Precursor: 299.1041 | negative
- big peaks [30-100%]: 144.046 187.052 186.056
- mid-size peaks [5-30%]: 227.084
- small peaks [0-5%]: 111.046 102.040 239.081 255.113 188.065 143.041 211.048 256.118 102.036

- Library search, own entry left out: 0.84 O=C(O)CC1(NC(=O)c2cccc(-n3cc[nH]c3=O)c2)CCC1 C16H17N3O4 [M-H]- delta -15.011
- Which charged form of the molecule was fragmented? [M-H]-
- Possible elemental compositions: C16H16N2O4 (+1.2 ppm), C14H21O5P (-4.3 ppm), C14H21FN2S2 (-5.5 ppm); 42 CHNOPSFCl formulas within 10 ppm
- Molecular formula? C16H16N2O4
- Compound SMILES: O=C(O)CC1(NC(=O)c2cccc(-c3cnco3)c2)CCC1
- Instrument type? Bruker timsTOF Pro 2
- Which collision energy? 40 eV
- CCS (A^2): 174.2
